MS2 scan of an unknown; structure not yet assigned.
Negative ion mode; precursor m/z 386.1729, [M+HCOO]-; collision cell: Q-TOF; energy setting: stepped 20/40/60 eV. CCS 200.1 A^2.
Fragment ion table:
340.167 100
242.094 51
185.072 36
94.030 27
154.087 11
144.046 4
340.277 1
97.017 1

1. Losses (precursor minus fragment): CH2O2 (formic acid from the adduct) to 340.167
2. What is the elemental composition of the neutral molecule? C19H23N3O3
3. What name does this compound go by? 3,3-dimethyl-N-({[3-(pyridin-4-yloxy)phenyl]carbamoyl}methyl)butanamide
4. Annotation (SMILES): c1(Oc2ccncc2)cccc(NC(=O)CNC(=O)CC(C)(C)C)c1
